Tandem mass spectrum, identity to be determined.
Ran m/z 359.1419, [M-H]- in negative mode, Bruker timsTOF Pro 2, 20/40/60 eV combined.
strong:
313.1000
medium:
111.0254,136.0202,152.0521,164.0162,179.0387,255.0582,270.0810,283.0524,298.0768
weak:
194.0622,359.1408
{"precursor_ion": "C19H20FN2O4-", "fragments": "313.1000 C17H14FN2O3-; 298.0768 C16H11FN2O3-; 270.0810 C15H11FN2O2-; 152.0521 C8H7FNO-; 111.0254 C6H4FO-", "neutral_losses": "C2H6O (ethanol) to 313.1000", "formula": "C19H21FN2O4", "groups": "amide, methoxy, carbamate, benzene ring, aryl fluoride", "smiles": "CCOC(=O)Nc1cccc(C(=O)N(C)Cc2ccc(OC)c(F)c2)c1"}
